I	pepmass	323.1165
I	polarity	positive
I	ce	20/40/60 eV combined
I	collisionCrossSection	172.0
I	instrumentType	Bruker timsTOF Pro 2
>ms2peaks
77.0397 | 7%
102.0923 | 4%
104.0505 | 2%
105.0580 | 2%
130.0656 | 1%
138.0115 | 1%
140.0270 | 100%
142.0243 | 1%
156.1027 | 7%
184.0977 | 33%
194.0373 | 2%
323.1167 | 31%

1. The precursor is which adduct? [M+H]+
2. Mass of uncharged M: 322.1084
3. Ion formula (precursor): C16H20ClN2O3+
4. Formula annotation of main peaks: 184.0977 C9H14NO3+, 156.1027 C8H14NO2+, 140.0270 C7H7ClN+
5. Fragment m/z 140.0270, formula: C7H7ClN+
6. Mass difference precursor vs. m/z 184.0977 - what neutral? C7H6ClN
7. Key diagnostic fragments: 77.0397 = phenyl
8. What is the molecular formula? C16H19ClN2O3
9. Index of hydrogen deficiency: 8
10. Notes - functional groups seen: amide, lactam, benzene ring, aryl chloride
11. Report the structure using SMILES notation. O=C(C1CC(=O)N(c2ccccc2Cl)C1)N1CCCOCC1
